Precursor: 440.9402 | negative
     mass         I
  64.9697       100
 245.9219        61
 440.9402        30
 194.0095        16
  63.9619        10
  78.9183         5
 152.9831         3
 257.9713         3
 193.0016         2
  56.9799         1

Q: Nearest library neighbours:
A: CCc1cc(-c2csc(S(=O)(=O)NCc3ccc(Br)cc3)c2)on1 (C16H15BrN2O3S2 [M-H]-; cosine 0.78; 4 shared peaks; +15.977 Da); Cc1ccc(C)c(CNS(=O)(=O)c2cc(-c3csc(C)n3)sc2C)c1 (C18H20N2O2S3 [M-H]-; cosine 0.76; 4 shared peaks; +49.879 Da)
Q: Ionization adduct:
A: [M-H]-
Q: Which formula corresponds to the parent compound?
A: C16H15BrN2O2S3
Q: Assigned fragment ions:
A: 245.9219 C7H5BrNO2S-; 194.0095 C9H8NS2-; 64.9697 HO2S-
Q: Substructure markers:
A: 78.9183 = bromide
Q: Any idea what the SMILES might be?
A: Cc1nc(-c2cc(S(=O)(=O)NCc3ccc(Br)cc3)c(C)s2)cs1
Q: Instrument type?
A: Orbitrap ID-X
Q: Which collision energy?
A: merged NCE 20/30/60
